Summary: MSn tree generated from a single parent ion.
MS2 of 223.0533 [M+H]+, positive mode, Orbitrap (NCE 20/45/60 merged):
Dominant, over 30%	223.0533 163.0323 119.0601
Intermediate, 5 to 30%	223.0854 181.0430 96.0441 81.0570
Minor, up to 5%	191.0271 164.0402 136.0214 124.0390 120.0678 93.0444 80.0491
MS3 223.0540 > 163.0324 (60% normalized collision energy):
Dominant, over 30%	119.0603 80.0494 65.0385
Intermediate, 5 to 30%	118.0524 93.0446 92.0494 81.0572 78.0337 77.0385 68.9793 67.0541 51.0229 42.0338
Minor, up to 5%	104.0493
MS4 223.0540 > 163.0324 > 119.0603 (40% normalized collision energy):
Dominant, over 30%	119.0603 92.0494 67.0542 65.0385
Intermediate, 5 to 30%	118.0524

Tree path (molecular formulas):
C10H11N2O2S+ -(C2H4O2)-> C8H7N2S+ -(CS)-> C7H7N2+
1. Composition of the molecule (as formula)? C10H10N2O2S
2. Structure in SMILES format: Cc1cc(C)c2c(N)c(C(=O)O)sc2n1
